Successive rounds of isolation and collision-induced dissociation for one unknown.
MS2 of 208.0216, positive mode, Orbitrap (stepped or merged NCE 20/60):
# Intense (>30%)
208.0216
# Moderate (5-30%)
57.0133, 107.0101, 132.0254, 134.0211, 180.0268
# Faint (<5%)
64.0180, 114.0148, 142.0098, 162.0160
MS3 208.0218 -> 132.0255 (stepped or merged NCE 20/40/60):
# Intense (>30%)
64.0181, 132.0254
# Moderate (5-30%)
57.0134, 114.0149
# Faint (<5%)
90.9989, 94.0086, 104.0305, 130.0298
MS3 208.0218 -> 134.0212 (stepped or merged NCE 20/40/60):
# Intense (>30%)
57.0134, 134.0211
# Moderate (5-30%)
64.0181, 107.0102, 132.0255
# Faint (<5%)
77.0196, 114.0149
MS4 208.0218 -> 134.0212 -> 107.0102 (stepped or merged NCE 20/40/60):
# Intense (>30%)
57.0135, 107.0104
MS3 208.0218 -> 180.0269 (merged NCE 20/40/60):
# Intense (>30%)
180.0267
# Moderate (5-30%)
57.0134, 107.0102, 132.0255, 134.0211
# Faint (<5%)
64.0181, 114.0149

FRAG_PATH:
C7H5F3NO3+ -(C2H2O3)-> C5H3F3N+ -(CHN)-> C4H2F3+
C7H5F3NO3+ -(CO)-> C6H5F3NO2+
The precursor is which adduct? [M+H]+. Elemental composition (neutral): C7H4F3NO3. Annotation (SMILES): O=C(O)c1cc(C(F)(F)F)c[nH]c1=O.
